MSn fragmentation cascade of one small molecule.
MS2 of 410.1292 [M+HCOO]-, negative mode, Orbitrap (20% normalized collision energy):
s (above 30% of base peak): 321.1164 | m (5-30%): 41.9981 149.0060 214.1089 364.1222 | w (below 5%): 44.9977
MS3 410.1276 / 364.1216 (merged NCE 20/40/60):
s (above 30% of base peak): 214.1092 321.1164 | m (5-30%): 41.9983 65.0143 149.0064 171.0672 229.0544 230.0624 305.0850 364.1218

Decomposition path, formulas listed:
C20H20N5O3S-, minus CH2O2 gives C19H18N5OS-
Which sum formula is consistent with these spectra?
C19H19N5OS
Structure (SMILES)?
CN(C)c1nc(SC(C(N)=O)c2ccccc2)c(C#N)c(CC)c1C#N
